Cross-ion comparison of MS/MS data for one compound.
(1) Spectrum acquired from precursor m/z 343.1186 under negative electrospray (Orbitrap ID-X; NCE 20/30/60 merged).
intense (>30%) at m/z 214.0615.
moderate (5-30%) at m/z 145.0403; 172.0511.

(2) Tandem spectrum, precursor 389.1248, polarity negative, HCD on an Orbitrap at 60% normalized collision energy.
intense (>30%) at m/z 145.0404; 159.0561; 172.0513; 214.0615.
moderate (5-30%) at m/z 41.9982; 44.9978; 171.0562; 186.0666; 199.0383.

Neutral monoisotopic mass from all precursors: 344.1259 from 343.1186 as [M-H]-; 344.1266 from 389.1248 as [M+HCOO]-.
Determine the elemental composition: C20H16N4O2
Exercise: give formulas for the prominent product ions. from the [M+HCOO]- precursor, 214.0615 C11H8N3O2-, 199.0383 C10H5N3O2-, 172.0513 C9H6N3O-, 159.0561 C9H7N2O-, 145.0404 C8H5N2O-
Annotated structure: O=C1NCc2nc3ccccc3c(=O)n2C1Cc1c[nH]c2ccccc12
Reported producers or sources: Aspergillus clavatus
